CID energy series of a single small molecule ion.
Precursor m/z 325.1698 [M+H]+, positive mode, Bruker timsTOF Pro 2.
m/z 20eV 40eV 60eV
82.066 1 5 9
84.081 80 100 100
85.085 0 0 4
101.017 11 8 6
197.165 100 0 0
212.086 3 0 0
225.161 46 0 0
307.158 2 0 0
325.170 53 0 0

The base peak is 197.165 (C11H21N2O+) when the collision energy is low and 84.081 (C5H10N+) when it is high.
Neutral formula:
C15H24N4O2S
Structural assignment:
CC(C)CC(NC(=O)C1CCCN1C)C(=O)Nc1nccs1
